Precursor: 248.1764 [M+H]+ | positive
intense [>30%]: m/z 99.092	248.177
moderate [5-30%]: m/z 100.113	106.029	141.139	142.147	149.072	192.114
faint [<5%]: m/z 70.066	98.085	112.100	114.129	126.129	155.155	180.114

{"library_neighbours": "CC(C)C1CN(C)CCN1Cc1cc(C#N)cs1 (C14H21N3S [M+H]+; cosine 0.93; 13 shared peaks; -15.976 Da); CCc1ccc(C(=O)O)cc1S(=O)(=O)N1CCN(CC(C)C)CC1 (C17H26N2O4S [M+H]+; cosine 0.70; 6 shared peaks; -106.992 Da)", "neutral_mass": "247.1685", "candidate_formulas": "C11H22FN3O2 (-1.9 ppm), C14H21N3O (+2.7 ppm), C7H18FN9 (+8.9 ppm); 5 CHNOPSFCl formulas within 10 ppm", "formula": "C14H21N3O", "fragments": "142.147 C8H18N2+; 106.029 C6H4NO+; 99.092 C5H11N2+", "smiles": "CC(C)C1CN(C)CCN1Cc1ccc(C#N)o1", "name": "5-{[4-methyl-2-(propan-2-yl)piperazin-1-yl]methyl}furan-2-carbonitrile", "instrument": "Bruker timsTOF Pro 2", "collision_energy": "20 eV", "ccs": "161.2"}
